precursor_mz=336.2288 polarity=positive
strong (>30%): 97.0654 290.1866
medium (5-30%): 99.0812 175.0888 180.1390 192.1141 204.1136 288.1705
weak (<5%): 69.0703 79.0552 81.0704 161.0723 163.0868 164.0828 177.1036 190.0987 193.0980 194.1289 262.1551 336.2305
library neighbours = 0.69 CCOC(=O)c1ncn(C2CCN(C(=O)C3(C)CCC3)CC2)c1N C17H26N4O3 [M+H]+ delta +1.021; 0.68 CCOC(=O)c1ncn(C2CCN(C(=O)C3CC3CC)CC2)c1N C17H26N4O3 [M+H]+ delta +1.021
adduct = [M+H]+
formula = C18H29N3O3
fragments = 290.1866 C16H24N3O2+; 288.1705 C16H22N3O2+; 204.1136 C11H14N3O+; 192.1141 C10H14N3O+; 180.1390 C11H18NO+; 175.0888 C10H11N2O+; 99.0812 C6H11O+; 97.0654 C6H9O+
neutral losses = C2H6O (ethanol) to 290.1866
smiles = CCOC(=O)c1[nH]c(C2CCN(CC3CCOCC3)CC2)nc1C
instrument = Bruker timsTOF Pro 2
collision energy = 40 eV
ccs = 184.3
